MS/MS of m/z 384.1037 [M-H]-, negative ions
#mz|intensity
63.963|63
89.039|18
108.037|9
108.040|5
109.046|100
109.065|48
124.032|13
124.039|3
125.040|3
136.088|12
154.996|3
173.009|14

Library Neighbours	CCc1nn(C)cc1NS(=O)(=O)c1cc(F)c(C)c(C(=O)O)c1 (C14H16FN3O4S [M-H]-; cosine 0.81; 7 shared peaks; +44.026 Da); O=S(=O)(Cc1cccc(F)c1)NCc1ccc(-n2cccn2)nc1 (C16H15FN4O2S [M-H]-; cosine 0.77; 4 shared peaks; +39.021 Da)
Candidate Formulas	C16H20FN3O5S (+0.5 ppm), C14H23ClF2N3O3P (-6.2 ppm), C16H21ClFN5OS (-7.7 ppm), C18H22F2NO2PS (+8.5 ppm), C19H22F3NS2 (-9.3 ppm); 137 CHNOPSFCl formulas within 10 ppm
Formula	C16H20FN3O5S
Fragments	173.009 C7H6FO2S-, 136.088 C7H10N3-, 109.065 C7H9O-, 109.046 C7H6F-, 89.039 C7H5-, 63.963 O2S-
Rdbe	8
Smiles	COCCn1nc(C)c(NS(=O)(=O)c2cc(F)c(C)c(C(=O)O)c2)c1C
Instrument	Bruker timsTOF Pro 2
Collision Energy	60 eV
Ccs	180.5
